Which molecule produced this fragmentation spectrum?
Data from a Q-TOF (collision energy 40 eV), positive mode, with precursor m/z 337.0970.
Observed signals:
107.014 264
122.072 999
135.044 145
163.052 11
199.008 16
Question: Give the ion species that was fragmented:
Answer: [M+H]+
Question: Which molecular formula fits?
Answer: C14H16N4O4S
Question: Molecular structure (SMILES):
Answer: c12ncnn1CCCC2NS(=O)(=O)c1cccc2c1OCCO2
